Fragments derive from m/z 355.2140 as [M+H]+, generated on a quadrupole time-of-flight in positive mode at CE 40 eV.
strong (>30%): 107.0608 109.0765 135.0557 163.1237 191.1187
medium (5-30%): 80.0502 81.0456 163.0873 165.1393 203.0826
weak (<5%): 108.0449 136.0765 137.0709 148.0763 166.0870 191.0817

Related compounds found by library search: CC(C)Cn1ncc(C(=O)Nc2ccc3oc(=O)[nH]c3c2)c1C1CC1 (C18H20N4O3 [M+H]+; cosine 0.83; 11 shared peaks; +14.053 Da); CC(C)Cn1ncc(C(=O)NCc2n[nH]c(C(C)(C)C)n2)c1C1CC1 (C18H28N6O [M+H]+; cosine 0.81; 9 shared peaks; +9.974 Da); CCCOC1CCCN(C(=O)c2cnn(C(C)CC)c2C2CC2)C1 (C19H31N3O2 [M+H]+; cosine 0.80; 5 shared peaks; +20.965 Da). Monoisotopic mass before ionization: 354.2056. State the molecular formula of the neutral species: C20H26N4O2. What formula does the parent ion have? C20H27N4O2+. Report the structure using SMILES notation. CC(C)Cn1ncc(C(=O)Nc2ccc3c(c2)N(C)CCO3)c1C1CC1.
